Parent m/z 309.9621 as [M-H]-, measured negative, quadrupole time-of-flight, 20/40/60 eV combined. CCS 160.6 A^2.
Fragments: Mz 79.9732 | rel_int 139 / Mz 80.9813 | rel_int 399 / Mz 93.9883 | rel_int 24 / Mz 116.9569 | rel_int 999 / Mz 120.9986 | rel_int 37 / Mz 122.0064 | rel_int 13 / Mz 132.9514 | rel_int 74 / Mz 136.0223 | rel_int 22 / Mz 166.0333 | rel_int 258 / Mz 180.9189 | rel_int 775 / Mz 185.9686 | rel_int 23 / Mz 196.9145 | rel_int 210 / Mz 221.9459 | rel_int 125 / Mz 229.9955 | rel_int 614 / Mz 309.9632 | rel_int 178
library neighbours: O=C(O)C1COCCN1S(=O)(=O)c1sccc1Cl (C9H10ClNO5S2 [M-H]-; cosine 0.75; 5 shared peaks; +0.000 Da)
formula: C9H10ClNO5S2
smiles: O=C(O)C1COCCN1S(=O)(=O)c1ccc(Cl)s1
